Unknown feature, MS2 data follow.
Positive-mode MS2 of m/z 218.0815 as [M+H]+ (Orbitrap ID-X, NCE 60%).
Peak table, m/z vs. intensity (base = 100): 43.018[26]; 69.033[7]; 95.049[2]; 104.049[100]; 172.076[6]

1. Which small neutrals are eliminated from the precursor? CH2O2 (formic acid (or H2O + CO)) to 172.076
2. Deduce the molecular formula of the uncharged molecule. C12H11NO3
3. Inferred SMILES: Cc1oc(-c2ccccc2)nc1CC(=O)O
